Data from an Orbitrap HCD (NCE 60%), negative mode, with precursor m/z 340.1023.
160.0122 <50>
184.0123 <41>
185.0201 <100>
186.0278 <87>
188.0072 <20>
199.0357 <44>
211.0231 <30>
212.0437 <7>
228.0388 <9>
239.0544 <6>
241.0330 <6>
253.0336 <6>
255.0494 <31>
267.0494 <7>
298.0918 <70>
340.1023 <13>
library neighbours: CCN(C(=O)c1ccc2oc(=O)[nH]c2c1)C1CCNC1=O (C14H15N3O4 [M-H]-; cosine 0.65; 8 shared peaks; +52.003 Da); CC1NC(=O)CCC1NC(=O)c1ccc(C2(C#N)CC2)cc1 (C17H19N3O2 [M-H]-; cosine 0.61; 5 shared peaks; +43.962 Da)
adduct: [M-H]-
candidate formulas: C19H17ClFN3 (+0.2 ppm), C12H19N7OS2 (+1.0 ppm), C14H14F3N5O2 (-1.1 ppm), C11H20F5NO3S (+3.4 ppm), C9H17F6N5S (-3.8 ppm); 33 CHNOPSFCl formulas within 5 ppm
formula: C14H14F3N5O2
neutral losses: C2H2O (ketene) to 298.0918
rdbe: 9
smiles: CC(=O)N1CCN(C(=O)c2cncc3[nH]c(C(F)(F)F)nc23)CC1
